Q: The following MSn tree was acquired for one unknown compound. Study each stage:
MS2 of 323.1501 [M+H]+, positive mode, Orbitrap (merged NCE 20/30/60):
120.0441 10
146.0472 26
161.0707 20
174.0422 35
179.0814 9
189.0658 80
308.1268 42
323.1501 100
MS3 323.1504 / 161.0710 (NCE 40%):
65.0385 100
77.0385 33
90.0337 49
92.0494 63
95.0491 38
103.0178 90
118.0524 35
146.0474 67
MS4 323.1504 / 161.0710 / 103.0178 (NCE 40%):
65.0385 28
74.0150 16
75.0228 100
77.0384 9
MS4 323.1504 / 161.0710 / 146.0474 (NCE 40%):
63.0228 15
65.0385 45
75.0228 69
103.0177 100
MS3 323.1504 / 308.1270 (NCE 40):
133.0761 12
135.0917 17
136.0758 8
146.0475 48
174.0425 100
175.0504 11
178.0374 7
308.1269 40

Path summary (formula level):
C18H19N4O2+, minus C9H10N2O gives C9H9N2O+, minus C2H6N2 gives C7H3O+
C18H19N4O2+, minus C9H10N2O gives C9H9N2O+, minus CH3 gives C8H6N2O+
C18H19N4O2+, minus CH3 gives C17H16N4O2+
{"formula": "C18H18N4O2", "smiles": "COc1c2ccc(C(=O)N3CCCc4cnccc43)cc2nn1C"}
